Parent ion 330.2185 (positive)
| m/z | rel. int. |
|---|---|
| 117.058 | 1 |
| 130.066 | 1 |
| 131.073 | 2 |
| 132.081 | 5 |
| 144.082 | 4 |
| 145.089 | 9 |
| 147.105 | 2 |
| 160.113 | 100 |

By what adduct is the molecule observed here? [M+H]+. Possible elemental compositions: C19H27N3O2 (+2.7 ppm), C12H24FN9O (+7.4 ppm), C14H25F2N7 (-8.3 ppm); 19 CHNOPSFCl formulas within 10 ppm. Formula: C19H27N3O2. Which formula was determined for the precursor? C19H28N3O2+. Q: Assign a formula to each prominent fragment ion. 160.113 C11H14N+; 145.089 C10H11N+; 144.082 C10H10N+; 132.081 C9H10N+. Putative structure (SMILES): CC(=O)NC1CCCN(C(=O)CN2CCCc3cc(C)ccc32)C1. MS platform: Bruker timsTOF Pro 2. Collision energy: 40 eV. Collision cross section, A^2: 180.9.
